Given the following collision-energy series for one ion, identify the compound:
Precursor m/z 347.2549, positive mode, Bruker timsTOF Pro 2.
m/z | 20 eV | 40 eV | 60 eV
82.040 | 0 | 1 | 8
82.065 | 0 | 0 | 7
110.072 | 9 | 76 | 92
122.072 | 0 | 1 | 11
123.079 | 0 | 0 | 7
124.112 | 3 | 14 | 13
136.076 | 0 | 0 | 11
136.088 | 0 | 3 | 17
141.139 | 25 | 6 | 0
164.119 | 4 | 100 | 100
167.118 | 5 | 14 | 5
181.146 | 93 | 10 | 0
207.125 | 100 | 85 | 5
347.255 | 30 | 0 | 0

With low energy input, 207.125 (C10H15N4O+) is the prominent product ion; with high energy input, 164.119 (C9H14N3+) is.
1. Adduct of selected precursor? [M+H]+
2. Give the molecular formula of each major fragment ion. 207.125 C10H15N4O+, 181.146 C9H17N4+, 167.118 C9H15N2O+, 164.119 C9H14N3+, 141.139 C8H17N2+, 136.088 C7H10N3+, 136.076 C8H10NO+, 124.112 C8H14N+
3. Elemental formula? C18H30N6O
4. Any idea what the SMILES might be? CC(C)C(NC(=O)NC1CCN(C2CC2)CC1)c1nnc2n1CCC2
